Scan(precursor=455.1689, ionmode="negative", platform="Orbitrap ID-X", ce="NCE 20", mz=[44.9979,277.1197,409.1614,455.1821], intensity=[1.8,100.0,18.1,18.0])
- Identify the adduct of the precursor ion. [M+HCOO]-
- Formula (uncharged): C20H22N6O4
- What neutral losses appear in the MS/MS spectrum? CH2O2 (formic acid from the adduct) to 409.1614
- What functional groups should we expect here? alcohol; benzene ring; indole; imidazole; pyrimidine
- Structure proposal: OCC1OC(n2cnc3c(NCCc4c[nH]c5ccccc45)ncnc32)C(O)C1O
- What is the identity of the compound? A2AR-agonist-1
